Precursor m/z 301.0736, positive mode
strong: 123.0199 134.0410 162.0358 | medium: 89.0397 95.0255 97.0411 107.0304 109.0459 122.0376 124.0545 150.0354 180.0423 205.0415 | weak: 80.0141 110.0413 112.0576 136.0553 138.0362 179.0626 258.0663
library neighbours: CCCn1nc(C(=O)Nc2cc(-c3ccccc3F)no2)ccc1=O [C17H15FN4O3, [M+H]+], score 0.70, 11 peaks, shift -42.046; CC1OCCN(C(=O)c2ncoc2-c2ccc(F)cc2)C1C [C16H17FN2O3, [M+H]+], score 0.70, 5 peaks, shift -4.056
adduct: [M+H]+
candidate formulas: C14H9FN4O3 (+1.5 ppm), C11H14Cl2N6 (+2.1 ppm), C12H11F3N4S (+2.2 ppm), C13H14ClFN2O3 (-4.6 ppm), C15H18Cl2O2 (-6.9 ppm); 54 CHNOPSFCl formulas within 10 ppm
formula: C14H9FN4O3
fragments: 205.0415 C10H6FN2O2+; 162.0358 C9H5FNO+; 134.0410 C8H5FN+
diagnostic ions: 109.0459 = fluorobenzyl
smiles: O=C(Nc1cc(-c2ccccc2F)no1)c1ccc(=O)[nH]n1
instrument: Bruker timsTOF Pro 2
collision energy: 40 eV
ccs: 166.0
